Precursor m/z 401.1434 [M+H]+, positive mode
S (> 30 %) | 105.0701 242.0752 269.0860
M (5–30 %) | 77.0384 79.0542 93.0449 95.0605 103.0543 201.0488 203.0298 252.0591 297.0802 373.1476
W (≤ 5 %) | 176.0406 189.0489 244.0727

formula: C23H20N4OS
precursor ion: C23H21N4OS+
groups: amide, benzene ring, thiazole, pyrimidine
smiles: Cc1nccc(C(=O)N(CCc2ccccc2)c2nc(-c3ccccc3)cs2)n1
name: 2-methyl-N-(4-phenyl-1,3-thiazol-2-yl)-N-(2-phenylethyl)pyrimidine-4-carboxamide
instrument: Bruker timsTOF Pro 2
collision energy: 40 eV
ccs: 192.4
